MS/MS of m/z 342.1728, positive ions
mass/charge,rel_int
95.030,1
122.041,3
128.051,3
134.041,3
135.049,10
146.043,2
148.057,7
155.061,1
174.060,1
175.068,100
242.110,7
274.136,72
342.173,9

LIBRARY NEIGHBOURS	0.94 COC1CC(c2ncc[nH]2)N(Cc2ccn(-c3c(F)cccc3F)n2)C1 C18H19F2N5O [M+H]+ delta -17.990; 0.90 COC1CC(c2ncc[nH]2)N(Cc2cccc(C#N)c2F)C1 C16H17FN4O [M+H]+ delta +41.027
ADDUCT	[M+H]+
FORMULA	C18H20FN5O
FRAGMENTS	274.136 C15H17FN3O+; 242.110 C14H13FN3+; 175.068 C10H8FN2+
SMILES	COC1CC(c2ncc[nH]2)N(Cc2ccn(-c3ccccc3F)n2)C1
INSTRUMENT	Bruker timsTOF Pro 2
COLLISION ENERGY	stepped 20/40/60 eV
CCS	178.1
